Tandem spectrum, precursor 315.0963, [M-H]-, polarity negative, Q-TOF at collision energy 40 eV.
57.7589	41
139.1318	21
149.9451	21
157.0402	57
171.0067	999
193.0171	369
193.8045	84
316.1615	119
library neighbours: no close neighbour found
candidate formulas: C14H15F3N2O3 (+0.3 ppm), C17H14F2N2O2 (+3.9 ppm), C12H14F6N2O (+8.0 ppm), C22H14F2 (-8.8 ppm); 60 CHNOPSFCl formulas within 10 ppm
formula: C14H15F3N2O3
rdbe: 7
name: (2S,4S)-4-methoxy-1-[2-(2,4,5-trifluorophenyl)acetyl]pyrrolidine-2-carboxamide
smiles: COC1CC(C(N)=O)N(C(=O)Cc2cc(F)c(F)cc2F)C1
